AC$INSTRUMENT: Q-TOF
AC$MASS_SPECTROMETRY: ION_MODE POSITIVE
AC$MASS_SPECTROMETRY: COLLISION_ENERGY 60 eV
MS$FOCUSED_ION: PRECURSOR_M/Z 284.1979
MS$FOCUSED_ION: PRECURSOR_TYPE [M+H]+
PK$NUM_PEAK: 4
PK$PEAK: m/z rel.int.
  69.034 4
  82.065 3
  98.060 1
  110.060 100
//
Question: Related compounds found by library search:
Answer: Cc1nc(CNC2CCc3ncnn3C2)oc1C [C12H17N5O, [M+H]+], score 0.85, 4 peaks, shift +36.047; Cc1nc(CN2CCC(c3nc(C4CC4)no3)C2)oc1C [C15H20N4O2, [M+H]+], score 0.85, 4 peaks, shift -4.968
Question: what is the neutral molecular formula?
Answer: C14H25N3O3
Question: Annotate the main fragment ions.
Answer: 110.060 C6H8NO+
Question: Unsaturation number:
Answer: 4
Question: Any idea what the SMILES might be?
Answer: Cc1nc(CNC(=O)NC(CCO)C(C)(C)C)oc1C
Question: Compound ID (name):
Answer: 1-[(4,5-dimethyl-1,3-oxazol-2-yl)methyl]-3-(1-hydroxy-4,4-dimethylpentan-3-yl)urea
